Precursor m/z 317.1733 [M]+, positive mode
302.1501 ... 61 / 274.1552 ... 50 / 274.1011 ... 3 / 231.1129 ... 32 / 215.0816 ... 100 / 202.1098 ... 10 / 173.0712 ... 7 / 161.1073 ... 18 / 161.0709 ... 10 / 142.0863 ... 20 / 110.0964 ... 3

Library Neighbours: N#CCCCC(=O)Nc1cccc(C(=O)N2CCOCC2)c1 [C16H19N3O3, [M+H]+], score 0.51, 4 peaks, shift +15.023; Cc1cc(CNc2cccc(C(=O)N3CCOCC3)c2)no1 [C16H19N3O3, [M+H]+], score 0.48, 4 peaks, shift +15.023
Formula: C17H23N3O3
Fragments: 302.1501 C16H20N3O3+, 274.1552 C15H20N3O2+, 215.0816 C12H11N2O2+
Smiles: CC1(C)Nc2ccccc2N(CCC(=O)N2CCOCC2)C1=O
Instrument: Orbitrap ID-X
Collision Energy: NCE 30
